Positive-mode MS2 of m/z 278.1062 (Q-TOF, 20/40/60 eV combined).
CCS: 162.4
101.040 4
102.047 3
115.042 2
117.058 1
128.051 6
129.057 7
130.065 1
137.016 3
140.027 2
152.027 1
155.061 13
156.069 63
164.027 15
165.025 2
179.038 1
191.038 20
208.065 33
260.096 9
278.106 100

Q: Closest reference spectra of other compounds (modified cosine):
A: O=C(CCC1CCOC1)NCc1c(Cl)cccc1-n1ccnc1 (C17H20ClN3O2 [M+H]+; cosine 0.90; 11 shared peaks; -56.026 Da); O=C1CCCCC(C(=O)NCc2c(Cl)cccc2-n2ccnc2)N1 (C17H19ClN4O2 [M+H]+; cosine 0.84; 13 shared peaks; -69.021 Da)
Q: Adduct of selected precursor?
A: [M+H]+
Q: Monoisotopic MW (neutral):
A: 277.0982
Q: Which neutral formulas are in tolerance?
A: C14H16ClN3O (+2.6 ppm), C12H15N5OS (-2.9 ppm), C12H20FNOS2 (+6.8 ppm); 28 CHNOPSFCl formulas within 10 ppm
Q: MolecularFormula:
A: C14H16ClN3O
Q: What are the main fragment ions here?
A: 260.096 C14H15ClN3+; 208.065 C10H11ClN3+; 191.038 C10H8ClN2+; 164.027 C9H7ClN+; 156.069 C10H8N2+
Q: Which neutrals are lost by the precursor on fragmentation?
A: H2O (water) to 260.096
Q: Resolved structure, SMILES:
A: CCCC(=O)NCc1c(Cl)cccc1-n1ccnc1
